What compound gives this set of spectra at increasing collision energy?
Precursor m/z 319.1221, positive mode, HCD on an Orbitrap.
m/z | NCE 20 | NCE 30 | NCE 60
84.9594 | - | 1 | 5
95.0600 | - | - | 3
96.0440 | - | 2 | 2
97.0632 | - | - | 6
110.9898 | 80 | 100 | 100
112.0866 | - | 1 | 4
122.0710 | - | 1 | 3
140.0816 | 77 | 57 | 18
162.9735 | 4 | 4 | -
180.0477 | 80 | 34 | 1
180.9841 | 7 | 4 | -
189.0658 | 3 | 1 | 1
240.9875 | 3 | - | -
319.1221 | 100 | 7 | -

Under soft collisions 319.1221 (C15H19N4O2S+) leads; under hard collisions 110.9898 (C5H3OS+) leads.
Question: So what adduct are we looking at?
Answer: [M+H]+
Question: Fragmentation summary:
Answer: 180.0477 C9H10NOS+, 140.0816 C6H10N3O+, 110.9898 C5H3OS+
Question: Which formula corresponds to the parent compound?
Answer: C15H18N4O2S
Question: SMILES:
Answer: CN(C)c1cncc(OC2CCN(C(=O)c3cccs3)C2)n1
